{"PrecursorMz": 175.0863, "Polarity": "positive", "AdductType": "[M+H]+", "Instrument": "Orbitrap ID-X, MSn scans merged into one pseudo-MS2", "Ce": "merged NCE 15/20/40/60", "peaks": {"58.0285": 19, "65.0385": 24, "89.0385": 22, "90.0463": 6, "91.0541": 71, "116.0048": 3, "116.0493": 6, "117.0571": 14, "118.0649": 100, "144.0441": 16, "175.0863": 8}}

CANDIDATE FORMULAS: C10H10N2O (-1.7 ppm)
FORMULA: C10H10N2O
FRAGMENTS: 144.0441 C9H6NO+, 118.0649 C8H8N+, 117.0571 C8H7N+, 116.0493 C8H6N+, 58.0285 C2H4NO+
NEUTRAL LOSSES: CH5N (methylamine) to 144.0441
CLASS: Organoheterocyclic compounds / Indoles and derivatives
SMILES: O=C(NC)c1cc2ccccc2[nH]1
NAME: N-methyl-1H-indole-2-carboxamide
REPORTED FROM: Neosartorya pseudofischeri, Aspergillus fischeri
